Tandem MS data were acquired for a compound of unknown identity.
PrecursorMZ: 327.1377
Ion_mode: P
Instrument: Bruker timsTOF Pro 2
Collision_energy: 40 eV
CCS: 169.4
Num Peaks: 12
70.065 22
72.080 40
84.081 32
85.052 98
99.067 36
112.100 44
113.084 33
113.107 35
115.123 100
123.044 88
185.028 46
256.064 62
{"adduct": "[M+H]+", "formula": "C15H22N2O4S", "smiles": "CS(=O)(=O)c1cccc(OCC(=O)N2CCN(C)CC2C)c1"}
